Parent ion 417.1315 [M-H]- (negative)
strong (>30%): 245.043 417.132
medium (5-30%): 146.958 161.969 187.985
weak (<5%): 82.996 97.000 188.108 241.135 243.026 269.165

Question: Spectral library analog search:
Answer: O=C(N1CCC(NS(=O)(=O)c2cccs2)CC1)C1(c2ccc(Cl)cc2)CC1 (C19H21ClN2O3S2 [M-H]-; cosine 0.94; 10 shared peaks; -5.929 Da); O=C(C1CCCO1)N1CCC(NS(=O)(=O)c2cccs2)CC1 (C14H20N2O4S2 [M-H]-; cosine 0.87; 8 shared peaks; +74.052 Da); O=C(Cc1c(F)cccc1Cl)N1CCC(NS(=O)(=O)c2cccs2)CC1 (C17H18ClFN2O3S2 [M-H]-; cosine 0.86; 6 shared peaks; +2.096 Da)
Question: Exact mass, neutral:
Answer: 418.1385
Question: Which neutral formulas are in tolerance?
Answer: C21H26N2O3S2 (+0.7 ppm), C14H23F4N4O4P (-1.3 ppm), C18H27FN2O4S2 (-2.0 ppm), C16H33Cl2N2O2PS (+2.5 ppm), C10H23F5N6O4S (-8.1 ppm); 197 CHNOPSFCl formulas within 10 ppm
Question: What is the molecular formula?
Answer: C21H26N2O3S2
Question: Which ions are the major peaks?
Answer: 188.108 C12H14NO-; 187.985 C6H6NO2S2-; 161.969 C4H4NO2S2-; 146.958 C4H3O2S2-; 82.996 C4H3S-
Question: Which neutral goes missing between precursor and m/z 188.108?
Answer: C9H11NO2S2
Question: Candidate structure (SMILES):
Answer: Cc1cc(C)cc(C2(C(=O)N3CCC(NS(=O)(=O)c4cccs4)CC3)CC2)c1
Question: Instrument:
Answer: Bruker timsTOF Pro 2
Question: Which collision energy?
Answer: 40 eV
Question: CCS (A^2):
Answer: 207.7
